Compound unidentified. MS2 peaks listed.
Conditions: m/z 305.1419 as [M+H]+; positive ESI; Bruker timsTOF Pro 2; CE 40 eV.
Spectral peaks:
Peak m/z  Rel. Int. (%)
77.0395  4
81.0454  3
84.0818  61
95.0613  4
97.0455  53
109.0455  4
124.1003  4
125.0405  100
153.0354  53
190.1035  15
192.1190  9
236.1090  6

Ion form [M+H]+; neutral M computed as 305.1419 - 1.0073 = 304.1346.
Against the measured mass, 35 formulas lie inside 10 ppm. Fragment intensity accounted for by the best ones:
C12H18F2N4O3 -0.2 ppm, 95%
C13H22FN2O3P -1.9 ppm, 93%
C15H17FN4O2 +3.5 ppm, 100%
C10H18ClFN8 +6.3 ppm, 93%
C8H14F2N10O +8.6 ppm, 100%
Peak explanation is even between C15H17FN4O2 and C8H14F2N10O. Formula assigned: C15H17FN4O2 (+3.5 ppm, RDBE 9).
Key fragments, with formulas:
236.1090 C13H15FNO2+, loss of C2H3N3
192.1190 C12H15FN+, loss of C3H3N3O2
190.1035 C12H13FN+, loss of C3H5N3O2
153.0354 C8H6FO2+, loss of C7H12N4
125.0405 C7H6FO+, loss of C8H12N4O
109.0455 C7H6F+, loss of C8H12N4O2; fluorobenzyl
97.0455 C6H6F+, loss of C9H12N4O2
84.0818 C5H10N+, loss of C10H8FN3O2; tetrahydropyridinium (piperidine type)
The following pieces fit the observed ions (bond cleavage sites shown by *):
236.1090 *C1CCCN(C(C(=O)O)c2ccc(F)cc2)C1
192.1190 *C1CCCN(C(*)c2ccc(F)cc2)C1
190.1035 *C1CCCN(C(*)c2ccc(F)cc2)C1
153.0354 *C(C(=O)O)c1ccc(F)cc1
Identification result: 2-(4-fluorophenyl)-2-[3-(1H-1,2,3-triazol-1-yl)piperidin-1-yl]acetic acid (C15H17FN4O2) with SMILES O=C(O)C(c1ccc(F)cc1)N1CCCC(n2ccnn2)C1.
